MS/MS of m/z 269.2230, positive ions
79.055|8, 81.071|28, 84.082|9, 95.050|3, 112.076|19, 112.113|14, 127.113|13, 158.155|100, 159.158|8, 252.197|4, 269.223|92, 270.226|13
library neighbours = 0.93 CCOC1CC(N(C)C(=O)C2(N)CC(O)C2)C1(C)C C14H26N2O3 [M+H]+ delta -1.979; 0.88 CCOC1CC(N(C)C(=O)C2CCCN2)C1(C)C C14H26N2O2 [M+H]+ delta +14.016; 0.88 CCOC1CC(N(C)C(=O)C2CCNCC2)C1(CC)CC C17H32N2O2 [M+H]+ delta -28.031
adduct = [M+H]+
neutral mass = 268.2151
formula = C15H28N2O2
fragments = 158.155 C9H20NO+; 112.076 C6H10NO+; 81.071 C6H9+
smiles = CCOC1CC(N(C)C(=O)C2CCCC2N)C1(C)C
instrument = Bruker timsTOF Pro 2
collision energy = 20/40/60 eV combined
ccs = 168.8
